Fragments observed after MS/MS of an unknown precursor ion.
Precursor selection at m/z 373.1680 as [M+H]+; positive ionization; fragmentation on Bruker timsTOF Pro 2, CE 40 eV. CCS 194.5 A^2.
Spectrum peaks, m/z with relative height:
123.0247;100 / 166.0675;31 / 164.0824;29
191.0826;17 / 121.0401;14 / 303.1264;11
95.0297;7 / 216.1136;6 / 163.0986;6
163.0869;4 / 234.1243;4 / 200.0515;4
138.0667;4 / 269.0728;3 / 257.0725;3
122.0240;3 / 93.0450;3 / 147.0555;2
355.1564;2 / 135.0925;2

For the [M+H]+ case the neutral comes to 373.1680 - 1.0073 = 372.1607 Da.
Within 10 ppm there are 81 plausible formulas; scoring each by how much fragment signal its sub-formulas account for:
C16H22F2N4O4 -0.5 ppm, 99%
C12H21FN10OS +0.7 ppm, 99%
C19H21FN4O3 +2.6 ppm, 100%
C14H22ClFN8O +4.9 ppm, 99%
Given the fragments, C19H21FN4O3 is the most plausible formula (+2.6 ppm; RDBE 11).
Consistent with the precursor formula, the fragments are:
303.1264 C15H16FN4O2+, loss of C4H6O
216.1136 C12H14N3O+, loss of C7H8FNO2
166.0675 C9H9FNO+, loss of C10H13N3O2
163.0869 C9H11N2O+, loss of C10H11FN2O2
123.0247 C7H4FO+, loss of C12H18N4O2
121.0401 C6H5N2O+, loss of C13H17FN2O2
95.0297 C6H4F+, loss of C13H18N4O3
Cleavage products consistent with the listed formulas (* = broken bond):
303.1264 *Nc1cc(C(=O)NCCNC(=O)c2ccccc2F)ccn1
166.0675 *CCNC(=O)c1ccccc1F
163.0869 *c1ccnc(NC(=O)C(C)C)c1
123.0247 *C(=O)c1ccccc1F
Pretty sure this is CC(C)C(=O)Nc1cc(C(=O)NCCNC(=O)c2ccccc2F)ccn1 - formula checks out as C19H21FN4O3.
